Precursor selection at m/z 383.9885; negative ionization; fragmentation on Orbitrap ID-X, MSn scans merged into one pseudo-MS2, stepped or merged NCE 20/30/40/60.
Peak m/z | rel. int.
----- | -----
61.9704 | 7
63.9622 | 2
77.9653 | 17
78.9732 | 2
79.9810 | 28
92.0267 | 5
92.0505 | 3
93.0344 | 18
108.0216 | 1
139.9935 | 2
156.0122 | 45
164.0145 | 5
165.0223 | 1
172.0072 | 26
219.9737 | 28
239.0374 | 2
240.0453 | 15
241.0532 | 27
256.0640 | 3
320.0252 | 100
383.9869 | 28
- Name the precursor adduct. [M-H]-
- Suggest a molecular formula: C14H12ClN3O4S2
- Write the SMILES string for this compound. [nH]1cc(Cl)c2cccc(NS(=O)(=O)c3ccc(S(N)(=O)=O)cc3)c12
- Chemical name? Indisulam
